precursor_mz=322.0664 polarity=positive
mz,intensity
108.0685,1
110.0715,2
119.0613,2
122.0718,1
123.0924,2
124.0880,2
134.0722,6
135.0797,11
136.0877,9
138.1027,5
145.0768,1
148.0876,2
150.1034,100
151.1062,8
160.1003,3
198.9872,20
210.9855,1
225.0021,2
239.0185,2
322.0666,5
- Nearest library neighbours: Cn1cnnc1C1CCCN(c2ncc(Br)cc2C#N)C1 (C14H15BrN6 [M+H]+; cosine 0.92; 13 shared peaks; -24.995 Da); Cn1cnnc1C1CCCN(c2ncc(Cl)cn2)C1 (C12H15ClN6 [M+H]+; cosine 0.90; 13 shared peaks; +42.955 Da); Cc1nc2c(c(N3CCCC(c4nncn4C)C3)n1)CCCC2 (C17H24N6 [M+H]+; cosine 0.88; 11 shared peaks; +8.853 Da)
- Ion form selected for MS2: [M+H]+
- Which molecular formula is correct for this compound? C13H16BrN5
- Structure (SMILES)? c1nnc(C2CCCN(c3ncccc3Br)C2)n1C
- Exam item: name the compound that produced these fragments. 3-bromo-2-[3-(4-methyl-4H-1,2,4-triazol-3-yl)piperidin-1-yl]pyridine
- Which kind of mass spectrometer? Bruker timsTOF Pro 2
- Which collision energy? 40 eV
- CCS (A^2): 158.5
